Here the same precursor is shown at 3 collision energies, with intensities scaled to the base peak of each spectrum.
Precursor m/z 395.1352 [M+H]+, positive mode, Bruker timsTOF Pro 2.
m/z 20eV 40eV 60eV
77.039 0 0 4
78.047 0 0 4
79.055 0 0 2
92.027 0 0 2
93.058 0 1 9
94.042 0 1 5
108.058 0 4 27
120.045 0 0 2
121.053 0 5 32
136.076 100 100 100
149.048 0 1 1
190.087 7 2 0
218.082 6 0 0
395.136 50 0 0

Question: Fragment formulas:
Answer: 136.076 C8H10NO+
Question: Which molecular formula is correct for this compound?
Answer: C20H18N4O5
Question: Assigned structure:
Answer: COc1ccc(N2CC(C(=O)Nc3ccc(-c4noc(=O)[nH]4)cc3)CC2=O)cc1
Question: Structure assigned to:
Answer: 1-(4-methoxyphenyl)-5-oxo-N-[4-(5-oxo-4,5-dihydro-1,2,4-oxadiazol-3-yl)phenyl]pyrrolidine-3-carboxamide
